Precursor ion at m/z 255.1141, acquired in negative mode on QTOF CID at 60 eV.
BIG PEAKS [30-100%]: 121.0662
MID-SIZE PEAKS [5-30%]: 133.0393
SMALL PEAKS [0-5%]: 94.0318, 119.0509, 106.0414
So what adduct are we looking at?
[M-H]-
Formulas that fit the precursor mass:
C15H16N2O2 (+0.8 ppm), C7H20N4O4S (+3.3 ppm), C12H17FN2O3 (-3.7 ppm), C10H16F4N2O (+5.9 ppm), C9H21ClN2O4 (+9.3 ppm); 18 CHNOPSFCl formulas within 10 ppm
Predicted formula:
C15H16N2O2
Proposed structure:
Cc1ccc(OCC(=O)Nc2cccnc2)c(C)c1
